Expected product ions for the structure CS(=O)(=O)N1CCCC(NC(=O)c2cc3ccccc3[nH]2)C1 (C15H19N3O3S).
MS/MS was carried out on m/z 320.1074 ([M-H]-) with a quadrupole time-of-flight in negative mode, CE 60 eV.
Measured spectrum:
63.9632: 4 <O2S->
78.9740: 13 <HNO2S->
78.9864: 3 <CH3O2S->
93.9972: 25 <CH4NO2S->
116.0513: 100 <C8H6N->
141.0457: 10 <C9H5N2->
Collision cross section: 175.1
